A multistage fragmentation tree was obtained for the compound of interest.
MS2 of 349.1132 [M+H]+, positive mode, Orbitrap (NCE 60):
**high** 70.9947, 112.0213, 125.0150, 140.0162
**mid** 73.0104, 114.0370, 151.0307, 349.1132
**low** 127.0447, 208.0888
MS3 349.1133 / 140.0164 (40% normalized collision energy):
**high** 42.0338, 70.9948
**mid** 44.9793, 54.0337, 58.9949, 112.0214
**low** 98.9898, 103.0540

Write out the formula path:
C18H22ClN2OS+, minus C12H16ClN gives C6H6NOS+
Formula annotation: C18H21ClN2OS
Best-matching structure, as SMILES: Cc1nc(C)c(C(=O)N2CCCCC(c3ccc(Cl)cc3)C2)s1
